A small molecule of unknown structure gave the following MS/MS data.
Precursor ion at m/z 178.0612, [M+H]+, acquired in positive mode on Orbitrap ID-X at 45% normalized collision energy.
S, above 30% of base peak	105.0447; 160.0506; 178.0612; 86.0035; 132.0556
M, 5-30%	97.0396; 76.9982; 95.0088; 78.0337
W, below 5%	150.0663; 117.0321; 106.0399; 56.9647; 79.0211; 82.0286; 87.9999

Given [M+H]+, one obtains M = 178.0612 - 1.0073 = 177.0539 Da.
Within 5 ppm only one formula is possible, C8H7N3O2, with an error of +0.5 ppm and RDBE 7.
Fragment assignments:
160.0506 C8H6N3O+, loss of water (H2O)
150.0663 C7H8N3O+, loss of carbon monoxide (CO)
132.0556 C7H6N3+, loss of formic acid (or H2O + CO) (CH2O2)
117.0321 C6H3N3+, loss of C2H5O2
Everything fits Cc1nn2cccnc2c1C(=O)O, a C8H7N3O2 molecule.
